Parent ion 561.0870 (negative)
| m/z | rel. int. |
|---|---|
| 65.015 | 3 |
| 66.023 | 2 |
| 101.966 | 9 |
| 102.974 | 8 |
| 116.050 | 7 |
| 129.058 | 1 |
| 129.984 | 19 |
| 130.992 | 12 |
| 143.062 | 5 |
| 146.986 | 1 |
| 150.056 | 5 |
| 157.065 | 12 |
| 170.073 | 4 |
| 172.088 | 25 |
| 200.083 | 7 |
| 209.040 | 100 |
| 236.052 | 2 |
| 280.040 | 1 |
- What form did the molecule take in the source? [2M-H]-
- Formula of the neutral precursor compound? C11H11N3O4S
- Key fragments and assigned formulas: 150.056 C8H8NO2-; 130.992 C3H3N2O2S-; 116.050 C8H6N-
- Candidate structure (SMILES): CN(c1ccccc1C(=O)O)S(=O)(=O)c1cn[nH]c1
- Instrument: Bruker timsTOF Pro 2
- Collision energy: 60 eV
- Collision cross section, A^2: 215.4
